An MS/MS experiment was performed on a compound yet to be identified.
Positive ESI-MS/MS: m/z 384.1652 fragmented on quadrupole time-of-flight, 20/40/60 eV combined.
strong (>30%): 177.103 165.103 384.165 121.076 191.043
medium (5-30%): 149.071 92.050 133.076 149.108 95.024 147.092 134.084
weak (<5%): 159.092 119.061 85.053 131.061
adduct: [M+H]+
formula: C17H20F3N5O2
smiles: O=C(NCc1cccnc1N1CCOCC1)c1cnn(CCC(F)(F)F)c1
